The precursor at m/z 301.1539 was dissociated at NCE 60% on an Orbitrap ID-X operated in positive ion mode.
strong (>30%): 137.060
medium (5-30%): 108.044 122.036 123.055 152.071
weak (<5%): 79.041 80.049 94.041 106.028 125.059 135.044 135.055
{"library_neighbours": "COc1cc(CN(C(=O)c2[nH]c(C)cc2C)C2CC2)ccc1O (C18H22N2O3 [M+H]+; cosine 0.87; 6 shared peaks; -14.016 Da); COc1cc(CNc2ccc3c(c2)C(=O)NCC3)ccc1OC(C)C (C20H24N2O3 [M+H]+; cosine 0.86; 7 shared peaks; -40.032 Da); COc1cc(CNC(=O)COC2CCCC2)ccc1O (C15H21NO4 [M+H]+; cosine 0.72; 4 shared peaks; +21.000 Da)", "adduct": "[M+H]+", "formula": "C17H20N2O3", "fragments": "152.071 C8H10NO2+, 137.060 C8H9O2+, 123.055 C6H7N2O+, 122.036 C7H6O2+, 108.044 C6H6NO+", "smiles": "CCCOc1ccc(CNC(=O)c2cccnc2)cc1OC"}
